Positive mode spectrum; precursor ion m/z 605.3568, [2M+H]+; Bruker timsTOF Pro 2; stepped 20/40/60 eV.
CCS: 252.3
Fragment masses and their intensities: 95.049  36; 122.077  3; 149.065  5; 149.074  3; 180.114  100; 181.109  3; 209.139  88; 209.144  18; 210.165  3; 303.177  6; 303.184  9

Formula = C16H22N4O2
Rdbe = 8
Smiles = Cc1ccc(CNCC2CC(=O)N(C)C2c2cnn(C)c2)o1
